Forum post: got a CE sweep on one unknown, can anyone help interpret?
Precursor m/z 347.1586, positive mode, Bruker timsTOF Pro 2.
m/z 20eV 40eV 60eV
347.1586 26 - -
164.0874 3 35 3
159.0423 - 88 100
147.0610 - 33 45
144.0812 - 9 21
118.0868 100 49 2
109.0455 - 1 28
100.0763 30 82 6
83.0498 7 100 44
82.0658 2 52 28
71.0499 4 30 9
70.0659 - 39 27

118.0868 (C5H12NO2+) dominates at low energy and 159.0423 (C8H6F3+) at high energy.
Question: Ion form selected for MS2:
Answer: [M+H]+
Question: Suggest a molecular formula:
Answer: C16H21F3N2O3
Question: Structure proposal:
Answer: C(F)(F)(F)c1ccccc1CC(C)NC(=O)NCC1(O)CCOC1
